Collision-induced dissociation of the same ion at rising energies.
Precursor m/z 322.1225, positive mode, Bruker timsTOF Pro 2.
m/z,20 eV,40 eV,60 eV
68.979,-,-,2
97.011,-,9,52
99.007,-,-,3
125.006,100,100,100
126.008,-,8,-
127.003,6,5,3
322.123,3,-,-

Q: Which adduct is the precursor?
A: [M+H]+
Q: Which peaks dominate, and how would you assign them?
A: 125.006 C6H5OS+, 97.011 C5H5S+
Q: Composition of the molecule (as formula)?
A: C15H19N3O3S
Q: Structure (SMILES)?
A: Cc1noc(C(NC(=O)c2cscc2C)C2CCOCC2)n1
Q: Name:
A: 4-methyl-N-[(3-methyl-1,2,4-oxadiazol-5-yl)(oxan-4-yl)methyl]thiophene-3-carboxamide
